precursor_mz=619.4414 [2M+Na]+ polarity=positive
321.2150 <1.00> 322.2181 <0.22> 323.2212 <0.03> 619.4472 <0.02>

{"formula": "C16H30N2O3", "instrument": "Bruker timsTOF Pro 2", "collision_energy": "stepped 20/40/60 eV", "ccs": "254.7"}
